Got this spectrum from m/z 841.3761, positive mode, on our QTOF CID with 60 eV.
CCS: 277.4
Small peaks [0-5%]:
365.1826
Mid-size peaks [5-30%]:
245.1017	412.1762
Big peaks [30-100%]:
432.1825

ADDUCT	[2M+Na]+
FORMULA	C19H25F2N5O3
